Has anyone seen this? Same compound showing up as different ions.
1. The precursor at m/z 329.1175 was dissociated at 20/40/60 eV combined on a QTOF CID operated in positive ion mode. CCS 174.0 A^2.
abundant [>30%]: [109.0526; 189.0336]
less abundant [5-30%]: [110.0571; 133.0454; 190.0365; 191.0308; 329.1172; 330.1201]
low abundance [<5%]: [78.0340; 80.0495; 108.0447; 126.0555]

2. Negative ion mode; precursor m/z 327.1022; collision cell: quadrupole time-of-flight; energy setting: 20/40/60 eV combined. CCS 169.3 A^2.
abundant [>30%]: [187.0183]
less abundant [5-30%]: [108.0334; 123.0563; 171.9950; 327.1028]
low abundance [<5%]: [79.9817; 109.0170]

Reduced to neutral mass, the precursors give 328.1102 from 329.1175 as [M+H]+; 328.1095 from 327.1022 as [M-H]-.
Molecular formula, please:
C14H20N2O5S
Assign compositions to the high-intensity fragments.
from the [M-H]- precursor, 187.0183 C6H7N2O3S-; 171.9950 C5H4N2O3S-; 79.9817 H2NO2S-
Structure, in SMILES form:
c1(OC)cncc(S(=O)(=O)NC2(CC(=O)O)CCCCC2)c1
What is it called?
2-[1-(5-methoxypyridine-3-sulfonamido)cyclohexyl]acetic acid
